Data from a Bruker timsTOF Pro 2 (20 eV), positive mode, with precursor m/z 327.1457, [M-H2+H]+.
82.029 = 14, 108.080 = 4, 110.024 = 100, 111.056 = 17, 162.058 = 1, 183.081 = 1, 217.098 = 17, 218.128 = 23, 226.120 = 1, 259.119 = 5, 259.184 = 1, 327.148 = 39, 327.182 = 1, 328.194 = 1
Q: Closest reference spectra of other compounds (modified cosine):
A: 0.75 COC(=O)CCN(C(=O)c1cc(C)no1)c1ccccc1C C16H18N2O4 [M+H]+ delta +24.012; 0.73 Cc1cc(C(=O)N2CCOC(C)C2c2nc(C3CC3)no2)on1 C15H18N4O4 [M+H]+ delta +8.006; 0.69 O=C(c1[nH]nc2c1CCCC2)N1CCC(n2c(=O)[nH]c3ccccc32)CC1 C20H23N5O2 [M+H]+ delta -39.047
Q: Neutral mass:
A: 328.1535
Q: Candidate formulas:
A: C9H22ClFN8O2 (+0.7 ppm), C16H28Cl2F2 (+1.4 ppm), C17H20N4O3 (+1.6 ppm), C12H21ClN8O (+4.2 ppm), C17H23ClF2N2 (+7.0 ppm); 44 CHNOPSFCl formulas within 10 ppm
Q: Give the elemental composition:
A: C17H20N4O3
Q: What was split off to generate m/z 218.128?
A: C5H3NO2
Q: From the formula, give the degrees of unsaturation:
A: 10
Q: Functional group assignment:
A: amide, pyrrolidine
Q: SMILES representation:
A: Cc1nocc1C(=O)N1CC2CCCC2(c2nnc(C3CC3)o2)C1
